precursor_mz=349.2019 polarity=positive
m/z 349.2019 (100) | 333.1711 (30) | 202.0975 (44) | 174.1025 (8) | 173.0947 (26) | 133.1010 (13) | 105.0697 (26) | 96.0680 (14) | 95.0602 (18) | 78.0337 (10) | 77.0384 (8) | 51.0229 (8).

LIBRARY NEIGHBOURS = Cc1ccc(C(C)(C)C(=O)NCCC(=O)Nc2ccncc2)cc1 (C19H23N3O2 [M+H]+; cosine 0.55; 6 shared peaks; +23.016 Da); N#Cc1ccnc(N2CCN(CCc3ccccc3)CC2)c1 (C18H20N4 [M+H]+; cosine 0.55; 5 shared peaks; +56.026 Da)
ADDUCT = [M+H]+
FORMULA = C21H24N4O
SMILES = c1cc(CNC(=O)c2ccc(-n3nc(C)cc3C)nc2)ccc1C(C)C
NAME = 6-(3,5-DIMETHYL-1H-PYRAZOL-1-YL)-N-{[4-(PROPAN-2-YL)PHENYL]METHYL}PYRIDINE-3-CARBOXAMIDE
INSTRUMENT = Orbitrap ID-X, MSn scans merged into one pseudo-MS2
COLLISION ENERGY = NCE 20/40/60 merged
